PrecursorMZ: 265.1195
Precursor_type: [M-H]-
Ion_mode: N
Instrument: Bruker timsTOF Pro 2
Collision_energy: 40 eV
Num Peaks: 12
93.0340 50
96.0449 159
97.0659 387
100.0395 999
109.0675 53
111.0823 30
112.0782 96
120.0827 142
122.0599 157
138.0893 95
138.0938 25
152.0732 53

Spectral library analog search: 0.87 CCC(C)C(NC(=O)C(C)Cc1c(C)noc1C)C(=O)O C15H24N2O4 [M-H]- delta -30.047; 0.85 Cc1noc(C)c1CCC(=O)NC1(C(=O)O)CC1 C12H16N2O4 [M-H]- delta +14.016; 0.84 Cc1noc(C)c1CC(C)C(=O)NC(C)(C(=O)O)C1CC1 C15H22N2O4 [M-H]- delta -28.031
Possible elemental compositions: C13H18N2O4 (+0.4 ppm), C7H19N6O3P (+4.3 ppm), C11H23FN2S2 (-7.1 ppm), C11H15FN6O (-8.9 ppm); 17 CHNOPSFCl formulas within 10 ppm
Proposed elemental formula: C13H18N2O4
Determine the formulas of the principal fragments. 152.0732 C8H10NO2-, 120.0827 C8H10N-, 112.0782 C6H10NO-, 109.0675 C7H9O-, 100.0395 C4H6NO2-, 97.0659 C6H9O-, 96.0449 C5H6NO-, 93.0340 C6H5O-
Which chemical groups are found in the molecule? carboxylic acid; amide
Identify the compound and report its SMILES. C1CC1(NC(=O)C(C)Cc1c(C)noc1C)C(=O)O
